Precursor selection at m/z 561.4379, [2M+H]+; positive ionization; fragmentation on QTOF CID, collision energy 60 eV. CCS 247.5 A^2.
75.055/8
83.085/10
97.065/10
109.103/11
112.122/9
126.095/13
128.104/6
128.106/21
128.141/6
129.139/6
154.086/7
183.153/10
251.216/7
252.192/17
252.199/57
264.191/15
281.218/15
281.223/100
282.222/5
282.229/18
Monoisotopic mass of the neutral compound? 280.2151. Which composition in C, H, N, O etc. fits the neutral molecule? C16H28N2O2. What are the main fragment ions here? 252.199 C15H26NO2+, 183.153 C10H19N2O+, 109.103 C8H13+, 97.065 C6H9O+, 83.085 C6H11+. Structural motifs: amide; secondary amine. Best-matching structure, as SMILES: O=C(NCCC1CCCCC1)C1NCC12CCOCC2.
